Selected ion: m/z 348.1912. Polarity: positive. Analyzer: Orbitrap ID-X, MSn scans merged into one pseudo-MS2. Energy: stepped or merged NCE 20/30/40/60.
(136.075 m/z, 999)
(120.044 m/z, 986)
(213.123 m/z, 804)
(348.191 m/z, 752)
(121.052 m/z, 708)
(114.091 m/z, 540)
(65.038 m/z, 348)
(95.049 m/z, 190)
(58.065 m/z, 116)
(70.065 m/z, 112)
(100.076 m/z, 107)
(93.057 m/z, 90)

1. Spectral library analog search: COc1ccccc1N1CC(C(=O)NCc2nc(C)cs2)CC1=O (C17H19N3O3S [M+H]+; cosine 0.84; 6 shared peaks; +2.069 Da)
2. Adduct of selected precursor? [M+H]+
3. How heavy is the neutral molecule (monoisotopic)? 347.1845
4. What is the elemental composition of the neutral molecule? C18H25N3O4
5. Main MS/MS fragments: 213.123 C10H17N2O3+; 136.075 C8H10NO+; 121.052 C7H7NO+; 120.044 C7H6NO+; 114.091 C6H12NO+; 95.049 C6H7O+; 65.038 C5H5+; 58.065 C3H8N+
6. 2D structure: COc1ccccc1N1CC(C(=O)NCC2CN(C)CCO2)CC1=O
